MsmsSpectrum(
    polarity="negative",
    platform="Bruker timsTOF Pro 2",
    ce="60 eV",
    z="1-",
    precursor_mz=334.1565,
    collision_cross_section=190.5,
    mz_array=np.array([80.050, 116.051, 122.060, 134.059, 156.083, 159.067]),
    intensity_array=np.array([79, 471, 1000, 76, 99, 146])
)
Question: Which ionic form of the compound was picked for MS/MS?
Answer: [M-H]-
Question: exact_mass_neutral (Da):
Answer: 335.1634
Question: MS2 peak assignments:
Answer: 159.067 C10H9NO-, 134.059 C8H8NO-, 122.060 C7H8NO-, 116.051 C8H6N-, 80.050 C5H6N-
Question: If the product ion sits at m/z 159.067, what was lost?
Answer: C10H11N2O
Question: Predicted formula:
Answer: C20H21N3O2
Question: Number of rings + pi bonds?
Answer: 12
Question: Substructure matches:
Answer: amide; benzene ring; pyridine; indole
Question: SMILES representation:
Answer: C=CCn1cc(C(=O)NCc2c(C)cc(C)[nH]c2=O)c2ccccc21
